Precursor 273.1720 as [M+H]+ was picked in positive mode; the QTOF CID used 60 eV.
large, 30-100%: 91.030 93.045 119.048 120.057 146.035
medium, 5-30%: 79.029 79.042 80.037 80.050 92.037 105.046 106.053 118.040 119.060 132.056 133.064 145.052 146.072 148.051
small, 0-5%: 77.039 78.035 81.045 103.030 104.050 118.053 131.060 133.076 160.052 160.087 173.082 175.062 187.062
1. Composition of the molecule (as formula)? C15H20N4O
2. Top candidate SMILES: CC(C)CCN(C(=O)c1cnc2cccnn12)C1CC1
